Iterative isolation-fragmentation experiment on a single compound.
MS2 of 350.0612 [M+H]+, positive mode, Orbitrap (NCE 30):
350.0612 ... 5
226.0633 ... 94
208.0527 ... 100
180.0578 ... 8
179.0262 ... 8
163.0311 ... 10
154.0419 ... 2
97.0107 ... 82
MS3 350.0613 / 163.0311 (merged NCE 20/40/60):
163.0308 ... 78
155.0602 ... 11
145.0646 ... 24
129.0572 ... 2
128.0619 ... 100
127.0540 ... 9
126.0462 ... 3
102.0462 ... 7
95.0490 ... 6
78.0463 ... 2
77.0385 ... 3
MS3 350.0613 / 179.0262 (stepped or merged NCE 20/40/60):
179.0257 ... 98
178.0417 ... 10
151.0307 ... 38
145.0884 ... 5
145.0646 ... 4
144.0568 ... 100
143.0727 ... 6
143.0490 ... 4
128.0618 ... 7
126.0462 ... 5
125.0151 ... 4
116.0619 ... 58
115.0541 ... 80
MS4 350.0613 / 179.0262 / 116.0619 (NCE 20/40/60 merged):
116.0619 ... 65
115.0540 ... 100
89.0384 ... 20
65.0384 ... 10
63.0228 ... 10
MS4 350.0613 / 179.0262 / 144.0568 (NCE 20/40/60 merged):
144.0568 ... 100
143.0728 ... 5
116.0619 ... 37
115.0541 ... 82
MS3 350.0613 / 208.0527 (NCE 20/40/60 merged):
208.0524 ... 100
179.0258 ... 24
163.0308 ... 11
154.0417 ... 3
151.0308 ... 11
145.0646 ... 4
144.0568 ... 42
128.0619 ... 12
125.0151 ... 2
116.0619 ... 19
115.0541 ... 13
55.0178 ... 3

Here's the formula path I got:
C17H17ClNO3S+, minus C7H9NO3S gives C10H8Cl+
C17H17ClNO3S+, minus C7H9NO2S gives C10H8ClO+, minus CClO gives C9H8+
C17H17ClNO3S+, minus C7H9NO2S gives C10H8ClO+, minus Cl gives C10H8O+
C17H17ClNO3S+, minus C6H6O2S gives C11H11ClNO+
{"formula": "C17H16ClNO3S", "smiles": "c1(C2CN(C(=O)Cc3ccsc3)CC2C(=O)O)ccc(Cl)cc1", "name": "(3S,4R)-4-(4-chlorophenyl)-1-[2-(thiophen-3-yl)acetyl]pyrrolidine-3-carboxylic acid"}
